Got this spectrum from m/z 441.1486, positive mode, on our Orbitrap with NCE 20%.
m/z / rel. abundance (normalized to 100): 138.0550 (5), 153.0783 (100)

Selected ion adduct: [M+H]+
Monoisotopic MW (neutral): 440.1406
Which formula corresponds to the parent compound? C23H24N2O5S
DBE: 13
Candidate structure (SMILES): COc1ccc(OC)c(NS(=O)(=O)c2ccc(NC(=O)CCc3ccccc3)cc2)c1
